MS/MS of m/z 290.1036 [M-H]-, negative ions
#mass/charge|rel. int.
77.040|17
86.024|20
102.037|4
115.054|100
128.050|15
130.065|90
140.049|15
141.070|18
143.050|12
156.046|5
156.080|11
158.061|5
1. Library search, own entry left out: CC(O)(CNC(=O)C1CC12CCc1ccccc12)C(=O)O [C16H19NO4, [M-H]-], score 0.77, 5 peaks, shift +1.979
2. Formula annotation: C15H17NO5
3. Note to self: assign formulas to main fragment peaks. 130.065 C9H8N-, 115.054 C9H7-, 86.024 C3H4NO2-
4. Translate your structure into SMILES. O=C(NC1(C(=O)O)CCc2ccccc21)C1COCCO1
5. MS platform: Bruker timsTOF Pro 2
6. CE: 60 eV
7. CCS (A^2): 171.9
